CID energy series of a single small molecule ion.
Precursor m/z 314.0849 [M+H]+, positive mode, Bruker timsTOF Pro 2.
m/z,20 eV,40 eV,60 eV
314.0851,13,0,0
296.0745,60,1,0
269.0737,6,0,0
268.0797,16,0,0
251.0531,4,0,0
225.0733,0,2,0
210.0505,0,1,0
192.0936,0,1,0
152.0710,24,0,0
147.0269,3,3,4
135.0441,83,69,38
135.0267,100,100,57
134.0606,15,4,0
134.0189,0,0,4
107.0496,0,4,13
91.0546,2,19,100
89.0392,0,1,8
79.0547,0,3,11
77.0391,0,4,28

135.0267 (C8H7S+) dominates at low energy and 91.0546 (C7H7+) at high energy.
Can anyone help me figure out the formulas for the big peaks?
296.0745 C17H14NO2S+; 268.0797 C16H14NOS+; 152.0710 C8H10NO2+; 135.0441 C8H7O2+; 135.0267 C8H7S+; 134.0606 C8H8NO+; 107.0496 C7H7O+; 91.0546 C7H7+
Formula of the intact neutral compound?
C17H15NO3S
Structure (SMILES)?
O=C(O)c1cccc(CNC(=O)C2CSc3ccccc32)c1
